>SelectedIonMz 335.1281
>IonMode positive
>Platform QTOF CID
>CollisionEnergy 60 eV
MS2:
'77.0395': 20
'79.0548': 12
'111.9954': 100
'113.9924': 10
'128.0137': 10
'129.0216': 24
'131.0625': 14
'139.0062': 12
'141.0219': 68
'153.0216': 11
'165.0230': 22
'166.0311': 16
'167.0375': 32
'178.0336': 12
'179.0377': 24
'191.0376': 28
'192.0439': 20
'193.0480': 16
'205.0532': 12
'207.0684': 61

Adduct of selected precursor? [M+H]+. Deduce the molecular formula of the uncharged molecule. C16H19ClN4O2. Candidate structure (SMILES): OC1(Cc2nc(C3CC3)no2)CCCN(c2ccc(Cl)cn2)C1. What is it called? 1-(5-chloropyridin-2-yl)-3-[(3-cyclopropyl-1,2,4-oxadiazol-5-yl)methyl]piperidin-3-ol.
